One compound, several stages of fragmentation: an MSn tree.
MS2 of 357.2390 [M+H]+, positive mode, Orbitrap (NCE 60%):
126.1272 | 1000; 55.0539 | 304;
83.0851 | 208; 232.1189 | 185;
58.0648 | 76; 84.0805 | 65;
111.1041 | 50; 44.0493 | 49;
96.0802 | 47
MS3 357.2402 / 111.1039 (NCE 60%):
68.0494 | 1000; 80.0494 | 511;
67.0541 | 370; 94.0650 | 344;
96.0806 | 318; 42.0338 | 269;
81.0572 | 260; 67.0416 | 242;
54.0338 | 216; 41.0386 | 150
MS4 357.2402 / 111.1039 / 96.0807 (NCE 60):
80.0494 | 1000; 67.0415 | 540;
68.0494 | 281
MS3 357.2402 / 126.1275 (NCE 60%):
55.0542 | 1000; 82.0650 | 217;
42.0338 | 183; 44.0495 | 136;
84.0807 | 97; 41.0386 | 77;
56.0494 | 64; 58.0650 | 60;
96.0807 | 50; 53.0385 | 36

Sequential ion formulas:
C19H29N6O+, minus C12H16N5O gives C7H13N+, minus CH3 gives C6H10N+
C19H29N6O+, minus C11H13N5O gives C8H16N+
Q: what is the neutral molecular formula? C19H28N6O
Identify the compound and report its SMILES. CCOc1ccc(Nc2nc(N)nc(CN3CC(C)CC(C)C3)n2)cc1
